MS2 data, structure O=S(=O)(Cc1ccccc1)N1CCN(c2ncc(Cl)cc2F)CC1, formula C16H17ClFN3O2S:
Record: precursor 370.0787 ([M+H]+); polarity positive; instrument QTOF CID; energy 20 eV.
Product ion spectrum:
BIG PEAKS, above 30% of base peak: 91.055, 214.055, 306.117. MID-SIZE PEAKS, 5-30%: 370.079. SMALL PEAKS, below 5%: 173.028, 244.011, 262.022.
Ion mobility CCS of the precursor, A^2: 175.9
